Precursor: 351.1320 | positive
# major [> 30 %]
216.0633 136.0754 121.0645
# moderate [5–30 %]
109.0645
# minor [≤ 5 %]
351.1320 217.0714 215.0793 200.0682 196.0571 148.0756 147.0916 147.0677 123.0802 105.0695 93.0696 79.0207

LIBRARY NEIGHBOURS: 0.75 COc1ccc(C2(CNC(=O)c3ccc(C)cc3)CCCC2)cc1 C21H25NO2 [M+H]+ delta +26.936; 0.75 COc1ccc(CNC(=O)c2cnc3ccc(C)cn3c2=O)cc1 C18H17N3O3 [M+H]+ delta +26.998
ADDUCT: [M+H]+
FORMULA: C18H17F3N2O2
FRAGMENTS: 217.0714 C10H10F3NO+, 216.0633 C10H9F3NO+, 196.0571 C10H8F2NO+, 148.0756 C9H10NO+, 147.0677 C9H9NO+, 136.0754 C8H10NO+, 109.0645 C7H9O+, 105.0695 C8H9+
CLASS: Benzenoids > Benzene and substituted derivatives > Anilides
SMILES: COc1cccc(C=NN(C(=O)C(F)(F)F)c2ccc(C)cc2C)c1
INSTRUMENT: Orbitrap ID-X
COLLISION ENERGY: NCE 30
